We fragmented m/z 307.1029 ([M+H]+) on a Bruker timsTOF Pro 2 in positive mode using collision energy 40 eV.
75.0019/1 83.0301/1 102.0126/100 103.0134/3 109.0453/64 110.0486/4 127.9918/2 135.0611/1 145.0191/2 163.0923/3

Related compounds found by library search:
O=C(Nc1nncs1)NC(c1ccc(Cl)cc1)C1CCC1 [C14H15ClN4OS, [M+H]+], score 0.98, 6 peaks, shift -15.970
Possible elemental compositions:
C14H21ClFO2P (+1.5 ppm), C14H15FN4OS (+1.8 ppm), C11H22ClF2O3P (-2.3 ppm), C17H14N4S (+5.6 ppm), C8H15ClF4N6 (-8.7 ppm); 52 CHNOPSFCl formulas within 10 ppm
Which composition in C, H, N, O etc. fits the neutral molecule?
C14H15FN4OS
Main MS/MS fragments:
163.0923 C11H12F+; 109.0453 C7H6F+; 102.0126 C2H4N3S+
Moieties:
urea; benzene ring; aryl fluoride
Any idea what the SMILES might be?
O=C(Nc1nncs1)NC(c1ccc(F)cc1)C1CCC1
